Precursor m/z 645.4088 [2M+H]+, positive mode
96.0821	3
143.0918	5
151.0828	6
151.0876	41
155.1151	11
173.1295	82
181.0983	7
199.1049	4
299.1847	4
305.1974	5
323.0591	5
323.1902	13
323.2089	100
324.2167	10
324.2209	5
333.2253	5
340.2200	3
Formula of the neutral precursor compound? C16H26N4O3. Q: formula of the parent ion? C32H53N8O6+. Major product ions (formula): 323.2089 C16H27N4O3+; 305.1974 C16H25N4O2+; 181.0983 C9H13N2O2+; 173.1295 C8H17N2O2+; 151.0876 C8H11N2O+. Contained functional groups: amide; alcohol; piperidine; pyrazole. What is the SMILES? CNC(=O)CC1(O)CCCN(C(=O)c2c[nH]nc2C(C)(C)C)C1. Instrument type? Bruker timsTOF Pro 2. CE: 20/40/60 eV combined.
